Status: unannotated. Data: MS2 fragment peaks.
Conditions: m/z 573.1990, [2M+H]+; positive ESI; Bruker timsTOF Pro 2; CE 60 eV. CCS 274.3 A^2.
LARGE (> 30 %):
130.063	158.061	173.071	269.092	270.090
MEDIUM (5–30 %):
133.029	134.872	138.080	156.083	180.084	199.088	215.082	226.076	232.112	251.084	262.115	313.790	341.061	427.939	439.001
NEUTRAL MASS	286.0954
FRAGMENTS	269.092 C15H13N2O3+; 215.082 C12H11N2O2+; 199.088 C12H11N2O+; 173.071 C10H9N2O+; 158.061 C10H8NO+
FORMULA	C15H14N2O4
RDBE	10
SMILES	O=C(O)C1CC1C(=O)NCc1cc(=O)[nH]c2ccccc12
NAME	2-{[(2-oxo-1,2-dihydroquinolin-4-yl)methyl]carbamoyl}cyclopropane-1-carboxylic acid
